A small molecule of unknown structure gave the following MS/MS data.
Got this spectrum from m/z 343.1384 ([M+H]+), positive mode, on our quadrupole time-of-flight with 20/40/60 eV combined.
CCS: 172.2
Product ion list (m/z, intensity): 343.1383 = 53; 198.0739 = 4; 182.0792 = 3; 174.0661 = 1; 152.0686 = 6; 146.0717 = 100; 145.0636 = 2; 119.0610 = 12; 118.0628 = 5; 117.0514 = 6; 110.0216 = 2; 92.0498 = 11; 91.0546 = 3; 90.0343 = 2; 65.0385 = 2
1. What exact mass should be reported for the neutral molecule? 342.1304
2. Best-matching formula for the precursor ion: C15H18F3N4O2+
3. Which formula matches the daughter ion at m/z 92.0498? C6H6N+
4. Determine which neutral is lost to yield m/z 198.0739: C8H7N3
5. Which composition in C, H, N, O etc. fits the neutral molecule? C15H17F3N4O2
6. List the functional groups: amide; pyridine; pyrazole; trifluoromethyl
7. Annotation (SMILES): Cc1cnc2c(cnn2CC(=O)N(CC(F)(F)F)C2CCOC2)c1
